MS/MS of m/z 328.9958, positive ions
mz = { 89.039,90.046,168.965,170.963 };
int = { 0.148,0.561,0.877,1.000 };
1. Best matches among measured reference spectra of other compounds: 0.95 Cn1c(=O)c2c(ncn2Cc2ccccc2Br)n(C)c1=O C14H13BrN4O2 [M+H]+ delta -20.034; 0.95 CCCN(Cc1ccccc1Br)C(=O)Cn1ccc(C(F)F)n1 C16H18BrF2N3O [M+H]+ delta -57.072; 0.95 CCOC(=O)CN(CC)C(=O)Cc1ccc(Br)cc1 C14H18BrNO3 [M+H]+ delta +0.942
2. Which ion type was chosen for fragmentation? [M+H]+
3. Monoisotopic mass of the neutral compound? 327.9881
4. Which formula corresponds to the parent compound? C12H13BrN2O2S
5. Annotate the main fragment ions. 168.965 C7H6Br+; 90.046 C7H6+; 89.039 C7H5+
6. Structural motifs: benzene ring; pyrazole; aryl bromide
7. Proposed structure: Cc1cc(C)n(S(=O)(=O)c2cc(Br)ccc2C)n1
8. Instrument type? Bruker timsTOF Pro 2
9. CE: 40 eV
10. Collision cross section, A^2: 159.5
